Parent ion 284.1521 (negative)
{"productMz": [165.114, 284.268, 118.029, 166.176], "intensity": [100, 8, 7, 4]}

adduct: [M-H]-
formula: C15H19N5O
smiles: CN1CCN(C(=O)Cc2cccnc2)CC1c1ncc[nH]1
instrument: Bruker timsTOF Pro 2
collision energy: 20 eV
ccs: 167.0
